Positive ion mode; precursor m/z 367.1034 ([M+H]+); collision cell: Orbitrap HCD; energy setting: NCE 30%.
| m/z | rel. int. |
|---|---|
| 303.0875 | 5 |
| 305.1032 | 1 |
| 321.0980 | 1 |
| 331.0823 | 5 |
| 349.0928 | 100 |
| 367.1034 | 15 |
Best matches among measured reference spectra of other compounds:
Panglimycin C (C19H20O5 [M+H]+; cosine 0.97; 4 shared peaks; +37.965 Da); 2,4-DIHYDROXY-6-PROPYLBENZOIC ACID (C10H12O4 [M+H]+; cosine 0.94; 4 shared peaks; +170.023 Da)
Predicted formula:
C18H14N4O5
Fragmentation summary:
349.0928 C18H13N4O4+; 331.0823 C18H11N4O3+; 303.0875 C17H11N4O2+
Report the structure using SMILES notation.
O=C(O)c1cccc(Nc2nccc(Nc3ccc(O)c(C(=O)O)c3)n2)c1
